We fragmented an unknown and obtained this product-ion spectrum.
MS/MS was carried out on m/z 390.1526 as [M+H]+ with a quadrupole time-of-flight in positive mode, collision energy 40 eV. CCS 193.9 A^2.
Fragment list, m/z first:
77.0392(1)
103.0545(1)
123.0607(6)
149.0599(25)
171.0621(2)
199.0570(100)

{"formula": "C21H21F2NO4", "smiles": "Cc1cc(C(=O)N2CC(C(=O)O)C(c3ccccc3)C2)cc(C)c1OC(F)F"}
